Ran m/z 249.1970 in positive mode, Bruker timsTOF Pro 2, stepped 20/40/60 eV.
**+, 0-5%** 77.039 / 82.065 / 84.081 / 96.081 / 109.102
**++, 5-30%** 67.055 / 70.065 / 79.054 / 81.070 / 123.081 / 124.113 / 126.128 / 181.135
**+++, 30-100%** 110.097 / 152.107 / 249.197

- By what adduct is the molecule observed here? [M+H-H2O]+
- Possible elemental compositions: C8H26N8S (+0.7 ppm), C12H27FN2O3 (-1.1 ppm), C15H26N2O2 (+3.2 ppm), C10H27ClN6 (+6.4 ppm); 5 CHNOPSFCl formulas within 10 ppm
- Which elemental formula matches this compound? C15H26N2O2
- Elemental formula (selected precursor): C15H25N2O+
- Which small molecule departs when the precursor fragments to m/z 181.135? C5H8
- Please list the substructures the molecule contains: alcohol; urea; piperidine
- Give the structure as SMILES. C(=O)(NCCC1(O)CCC1)N1CCCC(C2CC2)C1
